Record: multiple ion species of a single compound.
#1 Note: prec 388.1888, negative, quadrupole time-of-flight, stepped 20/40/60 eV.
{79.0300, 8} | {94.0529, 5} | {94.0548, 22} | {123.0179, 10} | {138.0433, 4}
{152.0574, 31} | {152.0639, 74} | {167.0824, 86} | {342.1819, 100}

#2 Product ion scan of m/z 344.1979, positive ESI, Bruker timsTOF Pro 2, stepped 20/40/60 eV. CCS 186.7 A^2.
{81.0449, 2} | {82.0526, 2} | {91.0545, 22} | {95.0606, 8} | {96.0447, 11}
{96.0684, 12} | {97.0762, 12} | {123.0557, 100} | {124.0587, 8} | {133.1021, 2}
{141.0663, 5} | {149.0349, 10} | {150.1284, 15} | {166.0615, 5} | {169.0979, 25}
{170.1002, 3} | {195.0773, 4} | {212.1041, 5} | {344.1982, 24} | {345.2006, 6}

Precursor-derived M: 343.1906 from 388.1888 as [M+HCOO]-; 343.1906 from 344.1979 as [M+H]+.
FORMULA	C19H25N3O3
FRAGMENTS	from the [M+HCOO]- precursor, 342.1819 C19H24N3O3-, 167.0824 C8H11N2O2-, 138.0433 C6H6N2O2-, 94.0548 C5H6N2-, 79.0300 C4H3N2-
SMILES	CCOC(=O)c1cc(NC(=O)NC(C)CCc2ccccc2)cn1C
